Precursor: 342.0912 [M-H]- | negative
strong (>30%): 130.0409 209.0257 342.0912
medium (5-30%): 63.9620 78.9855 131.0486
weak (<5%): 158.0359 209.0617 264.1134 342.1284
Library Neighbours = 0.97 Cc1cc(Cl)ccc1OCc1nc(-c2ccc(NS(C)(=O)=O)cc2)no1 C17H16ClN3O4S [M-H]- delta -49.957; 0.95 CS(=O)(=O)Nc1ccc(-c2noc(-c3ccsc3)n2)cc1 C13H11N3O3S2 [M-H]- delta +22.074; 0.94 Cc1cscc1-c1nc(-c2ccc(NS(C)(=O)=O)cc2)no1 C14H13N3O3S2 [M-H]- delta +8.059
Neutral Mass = 343.0991
Formula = C17H17N3O3S
Smiles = CC(c1ccccc1)c1nc(-c2ccc(NS(C)(=O)=O)cc2)no1
Instrument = Orbitrap ID-X
Collision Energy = NCE 20/30/60 merged
